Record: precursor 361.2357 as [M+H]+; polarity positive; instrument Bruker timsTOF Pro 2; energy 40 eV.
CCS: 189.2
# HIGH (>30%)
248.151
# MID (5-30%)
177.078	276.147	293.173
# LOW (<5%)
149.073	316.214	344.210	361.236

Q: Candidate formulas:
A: C17H33ClN4O2 (-2.2 ppm), C18H28N6O2 (+2.9 ppm), C12H30F2N6O4 (-3.4 ppm); 28 CHNOPSFCl formulas within 10 ppm
Q: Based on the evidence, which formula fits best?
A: C18H28N6O2
Q: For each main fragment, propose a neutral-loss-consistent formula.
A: 293.173 C13H21N6O2+, 276.147 C13H18N5O2+, 248.151 C12H18N5O+, 177.078 C8H9N4O+
Q: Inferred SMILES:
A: CC1(C(N)=O)CCN(c2nnc(C(=O)N3CCCC3)n2CCC2CC2)C1
Q: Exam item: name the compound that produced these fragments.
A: 1-[4-(2-cyclopropylethyl)-5-(pyrrolidine-1-carbonyl)-4H-1,2,4-triazol-3-yl]-3-methylpyrrolidine-3-carboxamide
